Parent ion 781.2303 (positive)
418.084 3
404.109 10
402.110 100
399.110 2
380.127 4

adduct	[2M+Na]+
formula	C17H21N3O5S
instrument	Bruker timsTOF Pro 2
collision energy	40 eV
ccs	265.8
